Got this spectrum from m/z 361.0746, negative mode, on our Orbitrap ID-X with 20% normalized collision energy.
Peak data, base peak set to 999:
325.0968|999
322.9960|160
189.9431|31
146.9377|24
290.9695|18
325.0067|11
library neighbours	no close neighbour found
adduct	[M+Cl]-
candidate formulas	C21H14N2O2 (-1.0 ppm), C16H14F4N2O (+3.0 ppm), C8H19ClN8O2S (+3.6 ppm), C10H16F2N4O6 (+4.3 ppm); 32 CHNOPSFCl formulas within 5 ppm
formula	C21H14N2O2
fragments	325.0968 C21H13N2O2-
neutral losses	ClH (hydrogen chloride) to 325.0968
smiles	N#Cc1c[nH]c2ccc(-c3ccc(-c4c(O)cccc4O)cc3)cc12
